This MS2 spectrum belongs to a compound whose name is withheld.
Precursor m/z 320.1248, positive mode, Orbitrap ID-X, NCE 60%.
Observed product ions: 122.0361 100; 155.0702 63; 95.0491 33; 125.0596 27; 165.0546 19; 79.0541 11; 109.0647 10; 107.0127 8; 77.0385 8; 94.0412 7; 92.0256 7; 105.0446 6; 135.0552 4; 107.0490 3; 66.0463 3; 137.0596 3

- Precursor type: [M+H]+
- Neutral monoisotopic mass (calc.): 319.1168
- formula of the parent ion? C15H18N3O5+
- The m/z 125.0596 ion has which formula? C7H9O2+
- Loss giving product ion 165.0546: C6H9N3O2
- Diagnostic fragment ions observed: 77.0385 = phenyl
- Give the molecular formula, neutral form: C15H17N3O5
- RDBE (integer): 9
- SMILES: COc1cc(OC)cc(C(=O)N2CCC3(C2)NC(=O)NC3=O)c1
